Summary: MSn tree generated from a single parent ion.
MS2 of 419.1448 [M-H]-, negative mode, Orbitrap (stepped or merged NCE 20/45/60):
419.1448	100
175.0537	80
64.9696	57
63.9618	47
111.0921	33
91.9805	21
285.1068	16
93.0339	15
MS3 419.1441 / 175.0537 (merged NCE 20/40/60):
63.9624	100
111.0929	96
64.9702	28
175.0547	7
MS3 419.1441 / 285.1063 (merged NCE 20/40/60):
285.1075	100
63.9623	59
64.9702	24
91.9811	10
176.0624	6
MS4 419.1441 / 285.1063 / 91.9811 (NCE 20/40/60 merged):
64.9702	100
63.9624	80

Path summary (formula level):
C21H24FN2O4S-, minus C15H13FO2 gives C6H11N2O2S-
1. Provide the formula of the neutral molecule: C21H25FN2O4S
2. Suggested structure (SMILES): O=C(COc1ccccc1)N1CCC(CNS(=O)(=O)Cc2cccc(F)c2)CC1
